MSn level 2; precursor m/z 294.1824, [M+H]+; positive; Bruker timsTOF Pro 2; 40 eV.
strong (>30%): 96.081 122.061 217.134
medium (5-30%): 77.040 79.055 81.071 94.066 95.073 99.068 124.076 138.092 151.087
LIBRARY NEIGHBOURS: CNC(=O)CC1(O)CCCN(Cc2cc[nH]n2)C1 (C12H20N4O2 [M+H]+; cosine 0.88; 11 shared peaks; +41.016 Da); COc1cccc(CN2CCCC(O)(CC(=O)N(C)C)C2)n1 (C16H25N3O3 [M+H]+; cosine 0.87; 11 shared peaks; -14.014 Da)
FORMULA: C15H23N3O3
RDBE: 6
GROUPS: amide; alcohol; methoxy; tertiary amine; pyridine; piperidine
SMILES: CNC(=O)CC1(O)CCCN(Cc2cccc(OC)n2)C1
NAME: 2-{3-hydroxy-1-[(6-methoxypyridin-2-yl)methyl]piperidin-3-yl}-N-methylacetamide
